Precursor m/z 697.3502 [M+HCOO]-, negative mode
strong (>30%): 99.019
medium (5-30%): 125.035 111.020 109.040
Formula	C25H44N14O7
Precursor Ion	C26H45N14O9-
Class	Amino acids, peptides, and analogues
Smiles	CC1NC(=O)C(N)CNC(=O)C(C2CCN=C(N)N2)NC(=O)C(=CNC(N)=O)NC(=O)C(CNC(=O)CC(N)CCCN)NC1=O
Name	Capreomycin IB
Instrument	Orbitrap ID-X
Collision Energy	stepped or merged NCE 15/20/60
